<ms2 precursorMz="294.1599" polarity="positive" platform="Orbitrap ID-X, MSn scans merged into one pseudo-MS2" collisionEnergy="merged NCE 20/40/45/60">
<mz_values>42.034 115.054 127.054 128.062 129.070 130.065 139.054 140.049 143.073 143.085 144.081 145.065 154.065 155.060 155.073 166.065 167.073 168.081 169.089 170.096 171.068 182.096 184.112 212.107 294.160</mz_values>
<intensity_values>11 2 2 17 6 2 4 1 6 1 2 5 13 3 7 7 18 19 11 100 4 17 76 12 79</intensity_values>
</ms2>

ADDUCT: [M+H]+
CANDIDATE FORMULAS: C18H19N3O (-0.6 ppm), C10H23N5O3S (+1.6 ppm), C10H21ClFN7 (-1.6 ppm); 8 CHNOPSFCl formulas within 5 ppm
FORMULA: C18H19N3O
FRAGMENTS: 212.107 C14H14NO+, 184.112 C13H14N+, 182.096 C13H12N+, 170.096 C12H12N+, 168.081 C12H10N+, 167.073 C12H9N+, 154.065 C11H8N+, 128.062 C10H8+
SMILES: c12ccccc1c1c(n2C)CCC(Cn2ccnc2C)C1=O
NAME: ondansetron
